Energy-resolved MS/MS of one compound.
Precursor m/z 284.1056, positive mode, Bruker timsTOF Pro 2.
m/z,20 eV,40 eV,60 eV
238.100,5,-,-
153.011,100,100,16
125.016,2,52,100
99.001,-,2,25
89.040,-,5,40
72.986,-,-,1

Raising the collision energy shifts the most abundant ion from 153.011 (C8H6ClO+) to 125.016 (C7H6Cl+).
Precursor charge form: [M+H]+
Which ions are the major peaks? 153.011 C8H6ClO+; 125.016 C7H6Cl+; 89.040 C7H5+
Assigned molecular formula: C14H18ClNO3
Translate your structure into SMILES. Cc1cccc(C(=O)NC(CC(C)C)C(=O)O)c1Cl
